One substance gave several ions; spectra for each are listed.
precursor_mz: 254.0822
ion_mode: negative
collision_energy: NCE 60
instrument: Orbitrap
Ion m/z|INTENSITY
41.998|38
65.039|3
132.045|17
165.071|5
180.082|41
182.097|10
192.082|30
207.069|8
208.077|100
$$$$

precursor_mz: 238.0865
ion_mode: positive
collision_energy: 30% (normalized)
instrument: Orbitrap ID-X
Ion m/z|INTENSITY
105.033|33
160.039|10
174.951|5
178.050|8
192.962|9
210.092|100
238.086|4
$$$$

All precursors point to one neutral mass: 255.0895 from 254.0822 as [M-H]-; 255.0898 from 238.0865 as [M+H-H2O]+.
- Formula: C15H13NO3
- Which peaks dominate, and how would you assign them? from the [M+H-H2O]+ precursor, 210.092 C14H12NO+; 160.039 C9H6NO2+; 105.033 C7H5O+
- Compound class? Benzene and substituted derivatives / Benzophenones
- Please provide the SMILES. OC(=O)Cc1cccc(C(=O)c2ccccc2)c1N
- Name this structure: Amfenac
